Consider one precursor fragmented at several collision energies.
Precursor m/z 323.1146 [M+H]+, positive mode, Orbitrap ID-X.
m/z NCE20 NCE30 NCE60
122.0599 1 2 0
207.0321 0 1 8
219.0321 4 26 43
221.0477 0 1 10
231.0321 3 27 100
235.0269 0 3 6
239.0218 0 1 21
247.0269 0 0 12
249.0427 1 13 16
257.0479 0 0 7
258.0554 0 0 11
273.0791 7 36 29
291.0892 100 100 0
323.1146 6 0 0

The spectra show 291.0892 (C15H16ClN2O2+) as the strongest signal at low energy, with 231.0321 (C12H8ClN2O+) taking its place at high energy.
Note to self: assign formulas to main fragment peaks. 291.0892 C15H16ClN2O2+, 273.0791 C15H14ClN2O+, 258.0554 C14H11ClN2O+, 249.0427 C12H10ClN2O2+, 247.0269 C12H8ClN2O2+, 239.0218 C10H8ClN2O3+, 231.0321 C12H8ClN2O+, 219.0321 C11H8ClN2O+
Determine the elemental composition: C16H19ClN2O3
Structure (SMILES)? COC(=O)c1c(NCCC(C)C)c2cccc(Cl)c2[nH]c1=O
Name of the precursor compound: METHYL 8-CHLORO-4-[(3-METHYLBUTYL)AMINO]-2-OXO-1,2-DIHYDROQUINOLINE-3-CARBOXYLATE
